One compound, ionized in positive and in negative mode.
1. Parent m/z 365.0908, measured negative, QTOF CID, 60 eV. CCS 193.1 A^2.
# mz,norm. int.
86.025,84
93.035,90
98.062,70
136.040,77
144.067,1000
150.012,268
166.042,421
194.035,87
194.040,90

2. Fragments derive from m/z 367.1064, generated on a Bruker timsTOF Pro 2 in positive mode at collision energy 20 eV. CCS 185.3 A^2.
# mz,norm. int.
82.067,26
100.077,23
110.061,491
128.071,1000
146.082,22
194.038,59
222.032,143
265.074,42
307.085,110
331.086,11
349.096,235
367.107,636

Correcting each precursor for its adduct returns 366.0981 from 365.0908 as [M-H]-, 366.0991 from 367.1064 as [M+H]+.
formula	C17H19ClN2O5
fragments	from the [M-H]- precursor, 194.040 C10H9ClNO-, 166.042 C9H9ClN-, 150.012 C8H5ClN-, 144.067 C6H10NO3-, 93.035 C6H5O-
smiles	O=C(O)CC1CN(C(=O)C2CCN(c3ccc(Cl)cc3)C2=O)CCO1
